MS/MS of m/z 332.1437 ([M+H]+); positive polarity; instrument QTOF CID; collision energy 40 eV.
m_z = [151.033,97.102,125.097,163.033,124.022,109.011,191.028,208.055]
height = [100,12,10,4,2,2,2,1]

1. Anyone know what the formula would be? C17H21N3O2S
2. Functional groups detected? amide; benzene ring; thiazole
3. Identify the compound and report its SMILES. O=C(CC1CCCCC1)NCC(=O)Nc1nc2ccccc2s1
